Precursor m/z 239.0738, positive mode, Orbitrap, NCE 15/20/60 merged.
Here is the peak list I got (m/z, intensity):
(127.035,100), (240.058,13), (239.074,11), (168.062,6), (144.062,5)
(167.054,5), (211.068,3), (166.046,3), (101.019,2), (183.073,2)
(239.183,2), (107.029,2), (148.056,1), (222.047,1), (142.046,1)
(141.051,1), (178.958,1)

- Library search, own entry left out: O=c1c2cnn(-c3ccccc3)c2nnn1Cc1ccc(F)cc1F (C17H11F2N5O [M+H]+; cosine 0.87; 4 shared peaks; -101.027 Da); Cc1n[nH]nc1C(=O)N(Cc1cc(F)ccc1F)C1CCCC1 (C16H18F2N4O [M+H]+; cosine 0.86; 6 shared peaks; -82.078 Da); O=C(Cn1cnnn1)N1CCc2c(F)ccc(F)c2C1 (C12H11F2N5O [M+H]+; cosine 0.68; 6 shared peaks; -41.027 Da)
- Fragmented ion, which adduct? [M+H]+
- Formulas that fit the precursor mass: C10H8F2N4O (-0.4 ppm), C12H14O3S (+0.7 ppm), C12H12ClFN2 (-3.3 ppm), C7H15ClN4OS (+4.3 ppm); 8 CHNOPSFCl formulas within 5 ppm
- Neutral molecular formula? C10H8F2N4O
- Which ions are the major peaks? 127.035 C7H5F2+
- Class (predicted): Carboxylic acid derivatives
- What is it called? Rufinamide
- Give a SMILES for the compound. NC(=O)c1cn(Cc2c(F)cccc2F)nn1
